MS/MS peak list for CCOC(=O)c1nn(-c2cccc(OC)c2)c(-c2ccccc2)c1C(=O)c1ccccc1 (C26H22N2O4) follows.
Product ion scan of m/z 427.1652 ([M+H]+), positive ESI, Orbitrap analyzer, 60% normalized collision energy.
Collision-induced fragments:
95.0490  42% [C6H7O+] | 105.0333  100% [C7H5O+] | 105.0446  19% | 125.0596  16% | 210.0915  60% | 235.0629  18% | 263.0578  24% | 337.0971  30% [C22H13N2O2+] | 338.1051  17% [C22H14N2O2+] | 349.0971  37% [C23H13N2O2+] | 365.0920  36% [C23H13N2O3+] | 381.1233  38% [C24H17N2O3+]
